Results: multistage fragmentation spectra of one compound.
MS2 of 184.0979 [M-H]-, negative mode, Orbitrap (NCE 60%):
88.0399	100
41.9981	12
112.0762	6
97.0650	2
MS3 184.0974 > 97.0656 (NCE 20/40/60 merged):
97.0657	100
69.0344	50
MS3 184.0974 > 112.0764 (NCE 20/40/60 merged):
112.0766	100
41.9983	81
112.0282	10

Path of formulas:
C9H14NO3- -(C3H5NO2)-> C6H9O-
C9H14NO3- -(C3H4O2)-> C6H10NO-
1. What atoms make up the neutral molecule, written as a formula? C9H15NO3
2. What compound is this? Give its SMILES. CC(NC(=O)C1CCCC1)C(=O)O
